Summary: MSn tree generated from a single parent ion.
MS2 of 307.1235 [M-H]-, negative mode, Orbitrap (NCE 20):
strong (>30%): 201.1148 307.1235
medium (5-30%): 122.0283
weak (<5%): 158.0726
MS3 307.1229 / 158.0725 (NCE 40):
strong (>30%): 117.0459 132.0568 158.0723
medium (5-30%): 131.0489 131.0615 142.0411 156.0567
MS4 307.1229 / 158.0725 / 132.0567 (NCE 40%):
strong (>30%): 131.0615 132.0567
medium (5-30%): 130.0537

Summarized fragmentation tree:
C14H19N4O2S-, minus C5H11NO2S gives C9H8N3-, minus C2H2 gives C7H6N3-
formula	C14H20N4O2S
smiles	CCCS(=O)(=O)N1CCN(c2nc3ccccc3[nH]2)CC1
